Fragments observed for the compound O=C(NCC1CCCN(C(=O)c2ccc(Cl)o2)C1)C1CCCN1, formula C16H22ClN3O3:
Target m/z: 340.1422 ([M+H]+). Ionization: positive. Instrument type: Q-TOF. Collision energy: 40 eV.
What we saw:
tall (above 30% of base peak)	226.0635 [C11H13ClNO2+], 128.9747 [C5H2ClO2+]
medium (5-30%)	243.0900 [C11H16ClN2O2+], 70.0658 [C4H8N+], 141.1031 [C7H13N2O+], 172.0170 [C7H7ClNO2+], 124.0768 [C7H10NO+], 158.0013 [C6H5ClNO2+]
short (below 5%)	96.0819 [C6H10N+], 169.0985 [C8H13N2O2+]
CCS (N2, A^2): 173.5
